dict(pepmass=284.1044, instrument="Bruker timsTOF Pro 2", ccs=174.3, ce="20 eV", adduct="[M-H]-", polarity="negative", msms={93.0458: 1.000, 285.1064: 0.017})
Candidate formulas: C15H15N3O3 (+1.2 ppm), C13H20NO4P (-4.6 ppm), C8H12FN9O2 (+6.6 ppm), C15H15F4N (-8.4 ppm); 30 CHNOPSFCl formulas within 10 ppm
What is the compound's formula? C15H15N3O3
MS2 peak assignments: 93.0458 C5H5N2-
Which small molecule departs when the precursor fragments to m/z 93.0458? C10H9NO3
What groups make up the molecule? urea, benzene ring, pyridine
Assigned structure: O=C(NCc1ccc2c(c1)OCCO2)Nc1cccnc1
